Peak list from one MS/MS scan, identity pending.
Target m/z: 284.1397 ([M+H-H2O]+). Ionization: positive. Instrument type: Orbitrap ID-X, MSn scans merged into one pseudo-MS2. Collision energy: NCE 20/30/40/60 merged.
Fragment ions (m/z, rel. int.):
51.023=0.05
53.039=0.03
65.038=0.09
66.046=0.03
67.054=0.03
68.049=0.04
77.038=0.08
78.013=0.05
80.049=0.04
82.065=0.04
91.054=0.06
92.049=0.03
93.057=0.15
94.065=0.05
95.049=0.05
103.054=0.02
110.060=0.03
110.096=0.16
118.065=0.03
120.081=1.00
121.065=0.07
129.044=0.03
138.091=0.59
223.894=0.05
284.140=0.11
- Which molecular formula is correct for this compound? C16H19N3O3
- In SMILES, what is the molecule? O=C(CC1NCCCC1O)Cn1cnc2ccccc2c1=O
- Compound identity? Febrifugine
- Organism(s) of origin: Hydrangea febrifuga, Hydrangea macrophylla
